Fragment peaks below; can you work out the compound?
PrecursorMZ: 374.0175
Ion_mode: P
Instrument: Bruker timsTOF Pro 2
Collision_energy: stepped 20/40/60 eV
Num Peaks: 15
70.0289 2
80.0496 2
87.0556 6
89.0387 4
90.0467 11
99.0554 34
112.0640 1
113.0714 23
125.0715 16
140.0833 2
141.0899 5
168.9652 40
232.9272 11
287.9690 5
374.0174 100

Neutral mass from [M+H]+: 374.0175 - 1.0073 = 373.0102 Da.
The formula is C13H16BrN3O3S (+1.7 ppm, RDBE 7).
Diagnostic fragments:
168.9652 C7H6Br+, loss of C6H11N3O3S
125.0715 C6H9N2O+, loss of C7H8BrNO2S
113.0714 C5H9N2O+, loss of C8H8BrNO2S
99.0554 C4H7N2O+, loss of C9H10BrNO2S
90.0467 C7H6+, loss of C6H11BrN3O3S
Each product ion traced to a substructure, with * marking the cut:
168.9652 *c1cccc(C)c1Br
125.0715 *CC(C*)N1CCNC1=O
99.0554 *C(*)N1CCNC1=O
90.0467 *c1cccc(C)c1*
The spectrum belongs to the C13H16BrN3O3S compound Cc1cccc(S(=O)(=O)N2CC(N3CCNC3=O)C2)c1Br.
